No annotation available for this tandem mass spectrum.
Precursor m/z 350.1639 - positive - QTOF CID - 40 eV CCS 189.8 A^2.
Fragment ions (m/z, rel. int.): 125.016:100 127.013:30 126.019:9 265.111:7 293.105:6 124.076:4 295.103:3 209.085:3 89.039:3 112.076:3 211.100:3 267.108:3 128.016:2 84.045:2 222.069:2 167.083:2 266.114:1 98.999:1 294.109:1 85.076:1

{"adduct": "[M+H]+", "formula": "C18H24ClN3O2", "smiles": "N1(Cc2ccccc2Cl)CCN(C(=O)C2CC(=O)N(CC)C2)CC1"}
